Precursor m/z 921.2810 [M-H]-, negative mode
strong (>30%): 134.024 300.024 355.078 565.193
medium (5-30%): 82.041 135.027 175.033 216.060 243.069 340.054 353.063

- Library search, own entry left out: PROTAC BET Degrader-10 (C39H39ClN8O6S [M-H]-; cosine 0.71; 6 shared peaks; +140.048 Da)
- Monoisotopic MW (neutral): 922.2875
- Neutral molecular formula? C46H47ClN8O9S
- Precursor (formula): C46H46ClN8O9S-
- Identify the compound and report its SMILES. Cc1sc2c(c1C)C(c1ccc(Cl)cc1)=NC(CC(=O)Nc1ccc(OCCOCCOCCOCCNc3cccc4c3C(=O)N(C3CCC(=O)NC3=O)C4=O)cc1)c1nnc(C)n1-2
- Instrument: Orbitrap ID-X
- Which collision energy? stepped or merged NCE 20/30/60
